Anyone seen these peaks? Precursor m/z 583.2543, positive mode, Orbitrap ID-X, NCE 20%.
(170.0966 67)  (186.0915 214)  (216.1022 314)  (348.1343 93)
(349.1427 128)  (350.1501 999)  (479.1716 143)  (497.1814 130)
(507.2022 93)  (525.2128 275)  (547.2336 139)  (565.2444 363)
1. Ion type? [M+H]+
2. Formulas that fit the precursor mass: C33H34N4O6 (-1.4 ppm), C27H39ClF4N2O5 (-2.3 ppm), C31H39N2O7P (-4.2 ppm); 268 CHNOPSFCl formulas within 5 ppm
3. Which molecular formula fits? C33H34N4O6
4. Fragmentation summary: 565.2444 C33H33N4O5+; 525.2128 C30H29N4O5+; 350.1501 C20H20N3O3+; 216.1022 C13H14NO2+; 186.0915 C12H12NO+
5. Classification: Pyrroloindoles
6. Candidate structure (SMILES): c1ccc2[nH]c3c(c2c1)C=C1C(=O)N2C(O)(C(=O)N1C=CC3(C)C)C(OC)C1(O)c3ccccc3N3C(C)(C)C(CO)C321
7. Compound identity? Okaramine D
